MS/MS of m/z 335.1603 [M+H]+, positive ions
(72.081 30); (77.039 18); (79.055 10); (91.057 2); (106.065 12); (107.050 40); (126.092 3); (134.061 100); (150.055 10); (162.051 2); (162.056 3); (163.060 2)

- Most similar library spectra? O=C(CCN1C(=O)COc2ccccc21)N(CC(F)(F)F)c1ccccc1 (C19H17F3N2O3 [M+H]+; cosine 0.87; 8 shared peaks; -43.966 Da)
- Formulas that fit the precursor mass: C17H22N2O5 (+0.5 ppm), C23H20F2 (-0.8 ppm), C20H27ClS (+2.5 ppm), C13H18N8O3 (+8.5 ppm), C14H26N2O5S (-9.6 ppm); 51 CHNOPSFCl formulas within 10 ppm
- What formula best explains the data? C17H22N2O5
- Any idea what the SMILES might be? COC(=O)C(C)(C)N(C)C(=O)CCN1C(=O)COc2ccccc21
- Structure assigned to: methyl 2-methyl-2-[N-methyl-3-(3-oxo-3,4-dihydro-2H-1,4-benzoxazin-4-yl)propanamido]propanoate
- Instrument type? Bruker timsTOF Pro 2
- Which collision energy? 60 eV
- Collision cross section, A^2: 262.1
